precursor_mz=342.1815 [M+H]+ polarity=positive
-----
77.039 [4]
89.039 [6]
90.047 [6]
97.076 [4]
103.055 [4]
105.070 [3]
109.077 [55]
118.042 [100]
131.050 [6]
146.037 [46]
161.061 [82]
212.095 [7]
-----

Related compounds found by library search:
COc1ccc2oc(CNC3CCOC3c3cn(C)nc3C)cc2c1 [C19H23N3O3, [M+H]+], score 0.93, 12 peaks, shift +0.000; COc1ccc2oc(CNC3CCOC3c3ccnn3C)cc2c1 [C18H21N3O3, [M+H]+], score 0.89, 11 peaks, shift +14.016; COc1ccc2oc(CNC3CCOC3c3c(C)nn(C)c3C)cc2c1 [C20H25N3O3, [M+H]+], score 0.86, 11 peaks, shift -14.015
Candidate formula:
C19H23N3O3
Are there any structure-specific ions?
77.039 = phenyl
SMILES:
COc1ccc2oc(CNC3CCOC3c3cnn(C)c3C)cc2c1
Instrument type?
Bruker timsTOF Pro 2
CE:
60 eV
Collision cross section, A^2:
185.1
